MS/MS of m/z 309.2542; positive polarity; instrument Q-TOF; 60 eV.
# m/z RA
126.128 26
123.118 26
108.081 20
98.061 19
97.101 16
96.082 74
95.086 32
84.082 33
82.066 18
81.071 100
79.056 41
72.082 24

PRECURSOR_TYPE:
[M+H]+
Neutral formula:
C18H32N2O2
Please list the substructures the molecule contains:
urea
Structure, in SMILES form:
CC(C)(CNC(=O)N(CC1CC1)C1CCC1)C1CCOCC1
